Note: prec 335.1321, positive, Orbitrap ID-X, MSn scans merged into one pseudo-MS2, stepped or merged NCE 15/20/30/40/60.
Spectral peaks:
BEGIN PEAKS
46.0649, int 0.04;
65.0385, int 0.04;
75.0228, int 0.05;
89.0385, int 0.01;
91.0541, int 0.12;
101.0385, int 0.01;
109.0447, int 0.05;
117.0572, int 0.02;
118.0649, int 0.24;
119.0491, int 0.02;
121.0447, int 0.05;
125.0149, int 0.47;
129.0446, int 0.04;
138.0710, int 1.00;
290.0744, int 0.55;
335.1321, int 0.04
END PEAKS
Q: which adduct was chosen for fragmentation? [M+H]+. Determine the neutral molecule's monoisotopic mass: 334.1248. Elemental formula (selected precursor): C18H21ClFN2O+. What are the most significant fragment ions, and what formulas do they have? 290.0744 C16H14ClFNO+; 138.0710 C8H9FN+; 121.0447 C8H6F+; 118.0649 C8H8N+; 109.0447 C7H6F+; 91.0541 C7H7+; 75.0228 C6H3+; 46.0649 C2H8N+. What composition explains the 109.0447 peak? C7H6F+. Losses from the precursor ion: C2H7N (dimethylamine or ethylamine) to 290.0744. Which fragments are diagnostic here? 109.0447 = fluorobenzyl; 91.0541 = benzyl/tropylium. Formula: C18H20ClFN2O. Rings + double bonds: 9. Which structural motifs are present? amide; tertiary amine; benzene ring; aryl fluoride; aryl chloride. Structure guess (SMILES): CN(C)C(CNC(=O)Cc1ccc(Cl)cc1)c1ccc(F)cc1.
